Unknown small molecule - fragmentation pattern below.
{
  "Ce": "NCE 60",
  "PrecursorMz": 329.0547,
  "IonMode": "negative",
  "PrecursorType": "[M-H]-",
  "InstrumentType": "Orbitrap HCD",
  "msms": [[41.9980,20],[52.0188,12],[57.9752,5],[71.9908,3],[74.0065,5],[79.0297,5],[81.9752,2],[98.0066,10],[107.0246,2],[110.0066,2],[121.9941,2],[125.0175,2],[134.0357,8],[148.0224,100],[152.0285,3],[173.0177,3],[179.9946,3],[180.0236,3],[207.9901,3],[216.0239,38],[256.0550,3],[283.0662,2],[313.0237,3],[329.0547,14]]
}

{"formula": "C15H14N4OS2", "smiles": "Cc1nc2ccc(C(=O)Nc3c4c(nn3C)CSC4)cc2s1", "name": "2-methyl-N-(2-methyl-2,6-dihydro-4H-thieno[3,4-c]pyrazol-3-yl)-1,3-benzothiazole-6-carboxamide"}
